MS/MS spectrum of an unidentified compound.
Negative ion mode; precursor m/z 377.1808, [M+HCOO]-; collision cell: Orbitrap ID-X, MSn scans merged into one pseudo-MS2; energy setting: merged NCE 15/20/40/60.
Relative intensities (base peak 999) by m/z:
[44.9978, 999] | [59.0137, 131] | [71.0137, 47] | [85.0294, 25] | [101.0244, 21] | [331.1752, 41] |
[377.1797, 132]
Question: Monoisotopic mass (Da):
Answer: 332.1835
Question: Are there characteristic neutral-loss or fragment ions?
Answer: 59.0137 = acetate or sugar cross-ring ion
Question: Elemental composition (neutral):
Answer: C16H28O7
Question: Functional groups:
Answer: alcohol, glycoside
Question: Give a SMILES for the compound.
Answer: C(O)C1OC(OCC(C)=CCCC(C)(O)C=C)C(O)C(O)C1O
Question: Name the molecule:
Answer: Betulalbuside A
Question: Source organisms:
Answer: Viburnum orientale, Centella erecta, Centella asiatica, Viburnum lantana
